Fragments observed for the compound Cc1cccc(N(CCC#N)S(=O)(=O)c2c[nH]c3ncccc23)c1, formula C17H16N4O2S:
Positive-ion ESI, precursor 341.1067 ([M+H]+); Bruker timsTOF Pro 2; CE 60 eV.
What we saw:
78.035 4
90.035 4
91.043 25
91.055 9
117.046 11
118.053 100
120.082 41
133.041 29
